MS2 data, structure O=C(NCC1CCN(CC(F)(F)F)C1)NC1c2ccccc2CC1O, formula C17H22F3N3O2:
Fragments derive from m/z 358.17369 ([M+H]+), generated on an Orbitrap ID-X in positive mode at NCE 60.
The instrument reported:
{"peaks": [[55.05415,18],[67.05413,6],[91.05415,8],[105.06982,35],[110.02112,10],[112.03680,9],[115.05418,9],[133.06482,100],[138.05260,13],[164.06828,80],[166.08397,75],[209.09003,12]]}
